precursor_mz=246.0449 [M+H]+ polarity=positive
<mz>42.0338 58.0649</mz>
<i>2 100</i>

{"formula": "C11H13Cl2NO", "precursor_ion": "C11H14Cl2NO+", "fragments": "58.0649 C3H8N+", "class": "Carbonyl compounds", "smiles": "CN(C)CCC(=O)c1ccc(Cl)c(Cl)c1", "instrument": "Orbitrap ID-X", "collision_energy": "60% (normalized)"}
